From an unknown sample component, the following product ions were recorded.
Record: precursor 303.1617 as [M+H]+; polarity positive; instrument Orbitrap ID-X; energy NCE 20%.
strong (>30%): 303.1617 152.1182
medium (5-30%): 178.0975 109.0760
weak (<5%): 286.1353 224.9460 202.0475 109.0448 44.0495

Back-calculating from [M+H]+, 303.1617 - 1.0073 yields a neutral mass of 302.1544 Da.
Taking C16H19FN4O from the 11 candidates at 5 ppm (+0.4 ppm error, RDBE 9).
Which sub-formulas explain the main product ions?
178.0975 C9H12N3O+, loss of C7H8FN
152.1182 C8H14N3+, loss of C8H6FNO
109.0760 C6H9N2+, loss of C10H11FN2O
Substructures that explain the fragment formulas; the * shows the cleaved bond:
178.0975 *C(=O)N1CCCc2c(cnn2C)C1
152.1182 *N1CCCc2c(cnn2C)C1
It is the C16H19FN4O compound drawn as n1cc2c(n1C)CCCN(C(=O)NCc1ccc(F)cc1)C2.
